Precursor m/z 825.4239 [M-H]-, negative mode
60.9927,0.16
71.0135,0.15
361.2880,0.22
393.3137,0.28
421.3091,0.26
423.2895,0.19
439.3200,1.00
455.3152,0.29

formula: C42H66O16
fragments: 455.3152 C29H43O4-, 439.3200 C29H43O3-, 393.3137 C28H41O-
class: Triterpenoids
smiles: CC1(C)CCC2(C(=O)OC3OC(COC4OC(CO)C(O)C(O)C4O)C(O)C(O)C3O)CCC3(C)C(=CCC4C5(C)CCC(O)C(C)(C(=O)O)C5CCC43C)C2C1O
instrument: Orbitrap ID-X
collision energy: NCE 60%
